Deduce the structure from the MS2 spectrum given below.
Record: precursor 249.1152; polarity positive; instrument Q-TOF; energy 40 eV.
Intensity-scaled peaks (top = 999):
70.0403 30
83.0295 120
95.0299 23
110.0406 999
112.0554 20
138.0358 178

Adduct [M+H]+ -> M = 249.1152 - 1.0073 = 248.1079 Da
formula_candidates=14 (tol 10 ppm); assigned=C12H13FN4O; error=+2.4 ppm; rdbe=8
Explaining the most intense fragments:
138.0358 C7H5FNO+, loss of C5H9N3
110.0406 C6H5FN+, loss of C6H9N3O
70.0403 C2H4N3+, loss of C10H10FNO
Each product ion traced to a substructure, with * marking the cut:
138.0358 *C(=O)Nc1ccc(F)cc1
110.0406 *Nc1ccc(F)cc1
70.0403 *n1cncn1
With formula C12H13FN4O, the structure that explains the spectrum is CC(CC(=O)Nc1ccc(F)cc1)n1cncn1.
